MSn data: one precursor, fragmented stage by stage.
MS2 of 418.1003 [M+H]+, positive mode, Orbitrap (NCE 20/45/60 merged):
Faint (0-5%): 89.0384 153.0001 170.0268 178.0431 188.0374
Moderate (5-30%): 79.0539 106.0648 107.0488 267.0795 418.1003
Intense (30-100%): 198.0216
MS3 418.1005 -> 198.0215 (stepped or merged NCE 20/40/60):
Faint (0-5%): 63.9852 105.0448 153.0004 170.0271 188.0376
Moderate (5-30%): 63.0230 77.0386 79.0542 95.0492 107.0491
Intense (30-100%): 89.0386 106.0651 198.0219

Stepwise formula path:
C18H20N5O3S2+ -(C10H12N4S)-> C8H8NO3S+
{"formula": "C18H19N5O3S2", "smiles": "Cc1ccc(S(N)(=O)=O)cc1C(=O)N1CCN(c2ncnc3sccc23)CC1"}
